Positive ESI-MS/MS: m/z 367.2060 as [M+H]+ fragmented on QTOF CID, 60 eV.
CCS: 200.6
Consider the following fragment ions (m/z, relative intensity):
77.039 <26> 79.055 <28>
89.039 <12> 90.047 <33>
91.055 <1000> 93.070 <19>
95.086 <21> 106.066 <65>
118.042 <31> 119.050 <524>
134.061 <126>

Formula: C19H30N2O3S
Smiles: CC(C)(C)C1CCC(CNC(=O)c2cccc(CS(N)(=O)=O)c2)CC1
